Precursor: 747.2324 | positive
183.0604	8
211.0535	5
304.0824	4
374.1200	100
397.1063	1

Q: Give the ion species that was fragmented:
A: [2M+H]+
Q: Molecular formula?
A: C15H23N3O4S2
Q: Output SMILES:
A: CCN(C(=O)Cc1csc(NC(=O)C(C)C)n1)C1CCS(=O)(=O)C1
Q: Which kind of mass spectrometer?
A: Bruker timsTOF Pro 2
Q: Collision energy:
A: 40 eV
Q: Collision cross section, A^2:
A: 252.1
